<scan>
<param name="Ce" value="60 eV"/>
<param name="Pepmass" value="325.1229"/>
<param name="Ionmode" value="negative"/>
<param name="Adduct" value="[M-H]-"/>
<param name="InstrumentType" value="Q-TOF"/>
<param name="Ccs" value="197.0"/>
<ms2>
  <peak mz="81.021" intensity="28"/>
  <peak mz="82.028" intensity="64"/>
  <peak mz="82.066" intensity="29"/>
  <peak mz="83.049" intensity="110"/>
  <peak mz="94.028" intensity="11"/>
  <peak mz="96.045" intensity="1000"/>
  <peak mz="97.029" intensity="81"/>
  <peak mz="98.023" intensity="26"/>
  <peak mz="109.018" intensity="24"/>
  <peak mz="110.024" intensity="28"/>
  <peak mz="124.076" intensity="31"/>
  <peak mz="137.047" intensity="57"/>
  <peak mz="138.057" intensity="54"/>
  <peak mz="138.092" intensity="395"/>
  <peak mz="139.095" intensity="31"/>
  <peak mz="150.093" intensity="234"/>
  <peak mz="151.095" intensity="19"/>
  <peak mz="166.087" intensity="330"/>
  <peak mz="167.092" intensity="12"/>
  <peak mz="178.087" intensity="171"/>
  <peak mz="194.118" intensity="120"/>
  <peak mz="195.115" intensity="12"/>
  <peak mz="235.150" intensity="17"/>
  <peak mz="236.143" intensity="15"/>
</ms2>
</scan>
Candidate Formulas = C15H22N2O4S (+0.5 ppm), C14H24ClFO5 (+1.7 ppm), C14H25F2O2PS (+6.4 ppm), C7H18F4N6O4 (-7.3 ppm), C12H24Cl2N4O2 (+7.8 ppm); 54 CHNOPSFCl formulas within 10 ppm
Formula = C15H22N2O4S
Precursor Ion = C15H21N2O4S-
Fragments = 178.087 C10H12NO2-, 166.087 C9H12NO2-, 150.093 C9H12NO-, 138.092 C8H12NO-, 96.045 C5H6NO-
Groups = carboxylic acid, amide, lactam, thioether
Smiles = O=C(O)C1(NC(=O)C2CC(=O)N(C3CCCC3)C2)CCSC1
